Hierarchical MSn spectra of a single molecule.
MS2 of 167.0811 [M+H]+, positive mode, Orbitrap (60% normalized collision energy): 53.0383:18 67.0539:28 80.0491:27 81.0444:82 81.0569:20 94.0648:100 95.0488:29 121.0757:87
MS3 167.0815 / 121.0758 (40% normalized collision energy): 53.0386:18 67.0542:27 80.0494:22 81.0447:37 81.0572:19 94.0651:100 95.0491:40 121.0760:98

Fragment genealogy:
C8H11N2O2+, minus CH2O2 gives C7H9N2+
Anyone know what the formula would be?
C8H10N2O2
Can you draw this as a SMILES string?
C1(C(=O)O)CCc2cn[nH]c2C1
